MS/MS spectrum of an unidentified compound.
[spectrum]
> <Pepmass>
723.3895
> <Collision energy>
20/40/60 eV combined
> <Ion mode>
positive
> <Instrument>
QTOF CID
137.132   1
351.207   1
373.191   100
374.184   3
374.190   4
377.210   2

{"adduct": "[2M+Na]+", "formula": "C19H27FN2O3", "smiles": "O=C(NC1(CO)CCOCC1)C1CCCN(Cc2cccc(F)c2)C1"}
